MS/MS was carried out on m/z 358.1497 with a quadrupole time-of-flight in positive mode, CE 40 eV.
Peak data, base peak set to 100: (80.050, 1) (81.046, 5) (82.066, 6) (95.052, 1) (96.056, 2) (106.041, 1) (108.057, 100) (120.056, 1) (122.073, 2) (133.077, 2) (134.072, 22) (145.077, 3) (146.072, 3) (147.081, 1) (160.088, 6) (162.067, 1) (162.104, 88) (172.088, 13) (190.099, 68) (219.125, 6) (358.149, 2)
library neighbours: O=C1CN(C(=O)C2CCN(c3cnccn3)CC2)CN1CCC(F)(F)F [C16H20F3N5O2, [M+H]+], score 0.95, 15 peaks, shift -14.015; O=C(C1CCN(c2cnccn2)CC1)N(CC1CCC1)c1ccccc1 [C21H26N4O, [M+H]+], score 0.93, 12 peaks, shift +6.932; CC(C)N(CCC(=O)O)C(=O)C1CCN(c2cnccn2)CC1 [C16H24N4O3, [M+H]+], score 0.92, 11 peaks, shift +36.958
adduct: [M+H]+
neutral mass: 357.1413
candidate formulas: C15H18F3N5O2 (+3.3 ppm), C10H21F2N7O3S (+8.3 ppm), C15H24FN5S2 (-9.2 ppm); 63 CHNOPSFCl formulas within 10 ppm
formula: C15H18F3N5O2
fragments: 145.077 C9H9N2+, 82.066 C5H8N+
smiles: O=C1CN(C(=O)C2CCN(c3cnccn3)CC2)CN1CC(F)(F)F
